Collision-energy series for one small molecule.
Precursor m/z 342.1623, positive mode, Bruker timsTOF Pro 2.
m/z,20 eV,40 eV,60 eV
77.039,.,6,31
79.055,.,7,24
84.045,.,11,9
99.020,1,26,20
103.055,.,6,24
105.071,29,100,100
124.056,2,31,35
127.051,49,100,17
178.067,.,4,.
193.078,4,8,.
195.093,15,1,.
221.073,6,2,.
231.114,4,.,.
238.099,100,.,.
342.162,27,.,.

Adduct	[M+H]+
Fragments	238.099 C11H13FN3O2+; 195.093 C10H12FN2O+; 127.051 C5H7N2O2+; 124.056 C7H7FN+; 99.020 C3H3N2O2+; 84.045 C4H6NO+
Formula	C19H20FN3O2
Smiles	CC(NC(=O)NC1CCN(c2ccccc2F)C1=O)c1ccccc1
